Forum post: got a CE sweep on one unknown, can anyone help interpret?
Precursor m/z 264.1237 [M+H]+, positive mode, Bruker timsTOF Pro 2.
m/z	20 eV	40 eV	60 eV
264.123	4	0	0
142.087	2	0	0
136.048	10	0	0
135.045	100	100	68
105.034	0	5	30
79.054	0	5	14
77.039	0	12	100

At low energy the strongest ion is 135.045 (C8H7O2+), but at high energy 77.039 (C6H5+) outgrows it.
{"fragments": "135.045 C8H7O2+; 105.034 C7H5O+; 79.054 C6H7+; 77.039 C6H5+", "formula": "C14H17NO4", "smiles": "CN(Cc1ccc2c(c1)OCO2)C(=O)C1CCCO1", "name": "N-[(1,3-dioxaindan-5-yl)methyl]-N-methyloxolane-2-carboxamide"}
